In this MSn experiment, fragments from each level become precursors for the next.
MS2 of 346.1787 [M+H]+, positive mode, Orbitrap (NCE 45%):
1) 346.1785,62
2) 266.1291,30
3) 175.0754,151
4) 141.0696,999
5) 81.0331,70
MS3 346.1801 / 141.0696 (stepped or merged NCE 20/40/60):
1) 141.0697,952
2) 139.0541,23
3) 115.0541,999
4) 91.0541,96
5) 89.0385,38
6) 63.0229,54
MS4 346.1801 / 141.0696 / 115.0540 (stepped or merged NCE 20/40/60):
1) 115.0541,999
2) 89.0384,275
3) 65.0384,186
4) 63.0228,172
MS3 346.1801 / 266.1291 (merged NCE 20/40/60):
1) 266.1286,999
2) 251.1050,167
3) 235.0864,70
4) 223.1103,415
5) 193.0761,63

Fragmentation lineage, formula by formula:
C23H24NO2+, minus C12H15NO2 gives C11H9+, minus C2H2 gives C9H7+
From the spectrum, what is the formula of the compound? C23H23NO2. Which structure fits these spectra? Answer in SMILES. CN(Cc1cccc2ccccc12)C(=O)c1ccc2c(c1)CC(C)(C)O2.
